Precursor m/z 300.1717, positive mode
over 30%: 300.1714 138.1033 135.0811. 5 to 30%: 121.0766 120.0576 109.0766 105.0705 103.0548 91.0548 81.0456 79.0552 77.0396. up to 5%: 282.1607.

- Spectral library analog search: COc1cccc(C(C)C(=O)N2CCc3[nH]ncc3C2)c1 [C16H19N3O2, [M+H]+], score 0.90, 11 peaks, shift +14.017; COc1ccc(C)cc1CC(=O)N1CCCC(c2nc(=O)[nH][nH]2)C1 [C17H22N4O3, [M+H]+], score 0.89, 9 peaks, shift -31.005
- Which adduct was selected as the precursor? [M+H]+
- Which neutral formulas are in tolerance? C15H26NO3P (-2.0 ppm), C9H23ClFN7O (+2.5 ppm), C17H21N3O2 (+3.5 ppm), C10H18FN9O (+8.7 ppm); 22 CHNOPSFCl formulas within 10 ppm
- Empirical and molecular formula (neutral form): C17H21N3O2
- Which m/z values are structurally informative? 91.0548 = benzyl/tropylium, 77.0396 = phenyl
- Which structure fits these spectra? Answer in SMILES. COc1cccc(C(C)C(=O)N2CCC(c3ccn[nH]3)C2)c1
- MS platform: Bruker timsTOF Pro 2
- Collision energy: stepped 20/40/60 eV
- CCS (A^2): 169.6
